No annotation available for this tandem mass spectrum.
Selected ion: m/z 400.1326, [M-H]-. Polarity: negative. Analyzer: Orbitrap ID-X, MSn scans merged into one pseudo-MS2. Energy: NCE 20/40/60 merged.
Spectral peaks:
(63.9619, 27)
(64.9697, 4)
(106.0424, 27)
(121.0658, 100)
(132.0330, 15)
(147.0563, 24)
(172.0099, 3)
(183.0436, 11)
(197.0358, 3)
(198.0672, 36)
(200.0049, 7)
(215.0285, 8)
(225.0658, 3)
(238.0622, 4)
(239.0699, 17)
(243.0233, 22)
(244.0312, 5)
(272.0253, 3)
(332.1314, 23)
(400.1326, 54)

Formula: C20H23N3O4S
Smiles: CN1C(=O)c2cc(S(=O)(=O)NC3CCCCCC3)ccc2Oc2cccnc21
